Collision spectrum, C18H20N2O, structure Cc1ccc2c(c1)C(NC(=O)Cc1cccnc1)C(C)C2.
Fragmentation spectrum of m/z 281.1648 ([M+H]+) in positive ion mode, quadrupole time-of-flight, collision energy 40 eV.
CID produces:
145.102	999	C11H13+
120.045	651	C7H6NO+
137.072	645	C7H9N2O+
93.058	397	C6H7N+
105.070	223	C8H9+
130.078	195	C10H10+
117.070	83	C9H9+
92.050	76	C6H6N+
160.113	75	C11H14N+
143.086	64	C11H11+
129.070	51	C10H9+
91.055	36	C7H7+
Ion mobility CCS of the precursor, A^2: 179.4
